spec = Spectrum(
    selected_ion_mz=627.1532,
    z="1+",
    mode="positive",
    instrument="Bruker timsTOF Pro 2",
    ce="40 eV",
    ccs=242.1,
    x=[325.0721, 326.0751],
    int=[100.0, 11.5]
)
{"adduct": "[2M+Na]+", "neutral_mass": "302.0822", "formula": "C16H15ClN2O2"}
